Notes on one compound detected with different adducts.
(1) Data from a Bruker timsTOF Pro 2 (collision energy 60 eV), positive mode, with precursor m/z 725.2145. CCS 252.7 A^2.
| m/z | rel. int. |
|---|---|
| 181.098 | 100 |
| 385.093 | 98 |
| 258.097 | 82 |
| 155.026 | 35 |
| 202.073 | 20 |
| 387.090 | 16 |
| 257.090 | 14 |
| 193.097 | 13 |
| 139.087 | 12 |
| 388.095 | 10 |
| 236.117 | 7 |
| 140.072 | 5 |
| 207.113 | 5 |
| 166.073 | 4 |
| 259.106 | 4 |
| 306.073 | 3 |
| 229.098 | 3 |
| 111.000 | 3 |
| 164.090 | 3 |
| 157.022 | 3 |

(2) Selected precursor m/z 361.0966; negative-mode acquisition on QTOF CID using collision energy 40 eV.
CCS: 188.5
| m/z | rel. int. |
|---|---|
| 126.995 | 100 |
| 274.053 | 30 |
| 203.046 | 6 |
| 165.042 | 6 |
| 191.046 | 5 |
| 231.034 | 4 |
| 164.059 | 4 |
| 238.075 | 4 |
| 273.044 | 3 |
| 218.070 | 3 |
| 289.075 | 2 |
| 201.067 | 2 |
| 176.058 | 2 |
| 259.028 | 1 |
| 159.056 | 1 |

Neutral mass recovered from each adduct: 362.1036 from 725.2145 as [2M+H]+; 362.1039 from 361.0966 as [M-H]-.
FORMULA	C18H19ClN2O4
FRAGMENTS	from the [2M+H]+ precursor, 207.113 C11H15N2O2+, 193.097 C10H13N2O2+, 181.098 C9H13N2O2+, 155.026 C8H8ClO+, 139.087 C7H11N2O+
SMILES	COc1ccc(NC(C)=O)cc1NC(=O)C(C)Oc1cccc(Cl)c1
NAME	2-(3-chlorophenoxy)-N-(5-acetamido-2-methoxyphenyl)propanamide
